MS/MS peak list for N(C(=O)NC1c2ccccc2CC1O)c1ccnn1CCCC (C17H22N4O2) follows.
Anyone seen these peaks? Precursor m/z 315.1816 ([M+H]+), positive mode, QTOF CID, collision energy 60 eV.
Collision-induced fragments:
strong (>30%): 84.0557 [C3H6N3+] 110.0352 [C4H4N3O+]
medium (5-30%): 105.0702 [C8H9+] 82.0399 [C3H4N3+] 133.0652 [C9H9O+] 103.0545 [C8H7+] 77.0384 [C6H5+] 79.0541 [C6H7+] 115.0546 [C9H7+]
weak (<5%): 91.0542 [C7H7+] 140.1182 [C7H14N3+] 171.0551 [C10H7N2O+] 67.0296 [C3H3N2+]
